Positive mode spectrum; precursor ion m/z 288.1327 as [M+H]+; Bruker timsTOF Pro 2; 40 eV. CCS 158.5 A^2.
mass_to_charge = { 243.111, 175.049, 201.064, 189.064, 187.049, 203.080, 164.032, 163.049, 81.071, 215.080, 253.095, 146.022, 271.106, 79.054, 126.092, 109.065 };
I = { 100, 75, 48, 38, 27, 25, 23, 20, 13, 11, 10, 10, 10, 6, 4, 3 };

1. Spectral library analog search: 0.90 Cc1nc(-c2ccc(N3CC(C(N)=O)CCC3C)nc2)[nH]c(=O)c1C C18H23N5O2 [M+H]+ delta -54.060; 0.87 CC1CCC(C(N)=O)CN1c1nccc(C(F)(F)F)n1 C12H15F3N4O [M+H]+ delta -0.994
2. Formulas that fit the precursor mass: C13H16F3N3O (+3.1 ppm), C13H19F2N3S (-4.7 ppm), C8H19F2N5O2S (+9.3 ppm); 27 CHNOPSFCl formulas within 10 ppm
3. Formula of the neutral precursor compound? C13H16F3N3O
4. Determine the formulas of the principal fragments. 243.111 C12H14F3N2+; 201.064 C9H8F3N2+; 189.064 C8H8F3N2+; 187.049 C8H6F3N2+; 175.049 C7H6F3N2+
5. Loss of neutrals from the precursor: CH3NO (formamide (or NH3 + CO)) to 243.111
6. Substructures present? amide, pyridine, piperidine, trifluoromethyl
7. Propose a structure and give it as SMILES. CC1CCC(C(N)=O)CN1c1cc(C(F)(F)F)ccn1
